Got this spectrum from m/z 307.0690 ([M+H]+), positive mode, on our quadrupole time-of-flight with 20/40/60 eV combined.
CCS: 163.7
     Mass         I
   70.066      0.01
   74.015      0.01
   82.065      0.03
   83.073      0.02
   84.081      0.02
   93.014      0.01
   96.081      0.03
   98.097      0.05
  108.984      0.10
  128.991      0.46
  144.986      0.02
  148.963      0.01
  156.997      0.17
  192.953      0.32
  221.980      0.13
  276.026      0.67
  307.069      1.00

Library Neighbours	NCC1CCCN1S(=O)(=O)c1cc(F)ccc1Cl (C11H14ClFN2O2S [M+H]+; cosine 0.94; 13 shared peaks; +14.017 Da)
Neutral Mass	306.0605
Formula	C12H16ClFN2O2S
Fragments	276.026 C11H12ClFNO2S+, 192.953 C6H3ClFO2S+, 128.991 C6H3ClF+
Smiles	CNCC1CCCN1S(=O)(=O)c1cccc(Cl)c1F
